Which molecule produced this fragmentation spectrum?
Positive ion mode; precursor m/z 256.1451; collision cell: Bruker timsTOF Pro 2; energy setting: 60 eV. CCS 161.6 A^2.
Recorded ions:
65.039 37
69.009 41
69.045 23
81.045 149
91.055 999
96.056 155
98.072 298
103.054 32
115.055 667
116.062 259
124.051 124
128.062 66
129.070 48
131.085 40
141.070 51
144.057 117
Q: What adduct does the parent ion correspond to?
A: [M+H]+
Q: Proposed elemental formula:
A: C15H17N3O
Q: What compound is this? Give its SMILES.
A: Cc1cc(NC(=O)CC2CC2c2ccccc2)[nH]n1
